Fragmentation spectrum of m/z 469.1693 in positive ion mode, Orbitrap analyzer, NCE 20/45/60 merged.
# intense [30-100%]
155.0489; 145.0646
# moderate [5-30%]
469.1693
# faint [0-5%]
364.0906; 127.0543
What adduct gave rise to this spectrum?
[M+H]+
So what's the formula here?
C27H24N4O2S
Formula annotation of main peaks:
364.0906 C23H14N3S+; 155.0489 C11H7O+
RDBE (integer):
18
What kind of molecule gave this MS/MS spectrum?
Naphthalenes / Naphthalenecarboxylic acids and derivatives
In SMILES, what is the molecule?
O=C(Nc1ccccc1-c1cn2c(CN3CCC(O)C3)csc2n1)c1ccc2ccccc2c1
